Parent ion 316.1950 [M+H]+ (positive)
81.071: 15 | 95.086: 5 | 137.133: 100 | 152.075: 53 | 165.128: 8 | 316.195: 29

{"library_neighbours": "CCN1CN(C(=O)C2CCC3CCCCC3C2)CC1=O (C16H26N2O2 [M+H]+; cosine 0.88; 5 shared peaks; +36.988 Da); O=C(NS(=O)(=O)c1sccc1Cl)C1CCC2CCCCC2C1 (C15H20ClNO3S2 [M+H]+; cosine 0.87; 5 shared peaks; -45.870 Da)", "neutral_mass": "315.1868", "formula": "C16H29NO3S", "precursor_ion": "C16H30NO3S+", "fragments": "165.128 C11H17O+; 152.075 C5H14NO2S+; 137.133 C10H17+; 95.086 C7H11+; 81.071 C6H9+", "smiles": "N(C)(C(=O)C1CCCC2CCCCC21)C(C)CS(C)(=O)=O", "instrument": "Bruker timsTOF Pro 2", "collision_energy": "20 eV"}
